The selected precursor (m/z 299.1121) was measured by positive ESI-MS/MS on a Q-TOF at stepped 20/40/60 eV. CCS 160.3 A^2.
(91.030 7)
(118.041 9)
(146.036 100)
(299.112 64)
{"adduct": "[M+H]+", "formula": "C13H13F3N4O", "precursor_ion": "C13H14F3N4O+", "fragments": "146.036 C7H4N3O+", "smiles": "O=C(c1cc2ncccn2n1)N1CCC(C(F)(F)F)CC1"}
